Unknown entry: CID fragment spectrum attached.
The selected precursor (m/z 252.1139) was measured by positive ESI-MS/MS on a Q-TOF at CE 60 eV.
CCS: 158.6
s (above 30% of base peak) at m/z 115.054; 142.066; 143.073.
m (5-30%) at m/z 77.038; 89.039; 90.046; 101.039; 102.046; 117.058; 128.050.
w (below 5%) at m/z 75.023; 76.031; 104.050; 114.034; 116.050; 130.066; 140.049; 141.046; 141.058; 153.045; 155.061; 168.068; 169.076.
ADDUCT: [M+H]+
FORMULA: C15H13N3O
SMILES: Cc1cc(-c2nc(C3CC3)no2)c2ccccc2n1
NAME: 4-(3-cyclopropyl-1,2,4-oxadiazol-5-yl)-2-methylquinoline
